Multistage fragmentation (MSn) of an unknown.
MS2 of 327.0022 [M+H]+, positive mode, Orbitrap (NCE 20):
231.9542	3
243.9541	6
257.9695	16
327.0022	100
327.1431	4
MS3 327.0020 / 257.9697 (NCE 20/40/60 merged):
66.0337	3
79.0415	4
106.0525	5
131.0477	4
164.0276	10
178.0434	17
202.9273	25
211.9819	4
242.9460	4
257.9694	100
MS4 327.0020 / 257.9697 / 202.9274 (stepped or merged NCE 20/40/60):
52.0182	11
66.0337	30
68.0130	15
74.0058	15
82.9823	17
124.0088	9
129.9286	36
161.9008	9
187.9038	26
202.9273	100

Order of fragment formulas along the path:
C10H12BrN6S+, minus C2H3N3 gives C8H9BrN3S+, minus C3H5N gives C5H4BrN2S+
Elemental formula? C10H11BrN6S
Structural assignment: CSc1ncc(Br)c(N2CC(n3nccn3)C2)n1
Annotated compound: 5-bromo-2-(methylsulfanyl)-4-[3-(2H-1,2,3-triazol-2-yl)azetidin-1-yl]pyrimidine
